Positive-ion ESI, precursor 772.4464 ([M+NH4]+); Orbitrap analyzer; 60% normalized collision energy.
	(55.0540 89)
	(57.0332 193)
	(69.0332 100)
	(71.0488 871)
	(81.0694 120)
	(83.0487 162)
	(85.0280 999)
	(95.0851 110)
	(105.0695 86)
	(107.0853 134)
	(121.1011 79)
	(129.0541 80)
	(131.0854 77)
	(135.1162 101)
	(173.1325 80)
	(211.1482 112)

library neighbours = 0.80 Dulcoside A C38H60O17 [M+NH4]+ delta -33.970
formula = C39H62O14
class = Lipids and lipid-like molecules / Steroids and steroid derivatives
smiles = CC1CCC2(OC1)OC1CC3C4CC(=O)C5CC(OC6OC(CO)C(O)C(O)C6OC6OC(C)C(O)C(O)C6O)CCC5(C)C4CCC3(C)C1(O)C2C
name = 25(R)-3
